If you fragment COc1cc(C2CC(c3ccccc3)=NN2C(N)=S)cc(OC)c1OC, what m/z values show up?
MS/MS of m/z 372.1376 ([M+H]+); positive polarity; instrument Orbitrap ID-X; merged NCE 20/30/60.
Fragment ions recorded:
dominant: 145.0761 [C9H9N2+]. intermediate: 118.0653 [C8H8N+],178.0087,211.0427,238.0537 [C11H12NO3S+],296.1285 [C18H18NO3+],355.1112 [C19H19N2O3S+]. minor: 178.0437 [C8H8N3S+].
